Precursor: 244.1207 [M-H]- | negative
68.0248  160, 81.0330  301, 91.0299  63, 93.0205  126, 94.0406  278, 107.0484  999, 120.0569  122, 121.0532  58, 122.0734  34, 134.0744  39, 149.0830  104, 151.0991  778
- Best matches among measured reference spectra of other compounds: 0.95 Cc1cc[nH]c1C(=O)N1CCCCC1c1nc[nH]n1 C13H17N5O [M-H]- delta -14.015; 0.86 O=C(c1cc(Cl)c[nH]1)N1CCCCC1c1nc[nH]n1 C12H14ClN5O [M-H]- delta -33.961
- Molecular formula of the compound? C12H15N5O
- Give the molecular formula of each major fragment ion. 151.0991 C7H11N4-; 149.0830 C7H9N4-; 120.0569 C6H6N3-; 94.0406 C4H4N3-; 93.0205 C3HN4-; 91.0299 C5H3N2-; 81.0330 C5H5O-; 68.0248 C2H2N3-
- Which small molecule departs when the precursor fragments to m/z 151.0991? C5H3NO
- Molecular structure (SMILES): O=C(c1ccc[nH]1)N1CCCCC1c1nc[nH]n1
- Instrument: Bruker timsTOF Pro 2
- Which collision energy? 60 eV
- Collision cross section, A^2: 155.3
